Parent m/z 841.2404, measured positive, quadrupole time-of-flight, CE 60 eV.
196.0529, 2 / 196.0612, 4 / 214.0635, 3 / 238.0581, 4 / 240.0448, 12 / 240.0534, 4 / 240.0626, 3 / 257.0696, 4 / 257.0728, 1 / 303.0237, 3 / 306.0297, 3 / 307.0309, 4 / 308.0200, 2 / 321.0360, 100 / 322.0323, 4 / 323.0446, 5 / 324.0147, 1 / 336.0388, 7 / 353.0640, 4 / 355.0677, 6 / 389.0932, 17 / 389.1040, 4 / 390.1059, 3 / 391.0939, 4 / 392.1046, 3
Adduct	[2M+H]+
Formula	C20H21FN2O5S
Smiles	COC(=O)c1ccc(F)c(NC(=O)c2cccc(S(=O)(=O)NC3CCCC3)c2)c1
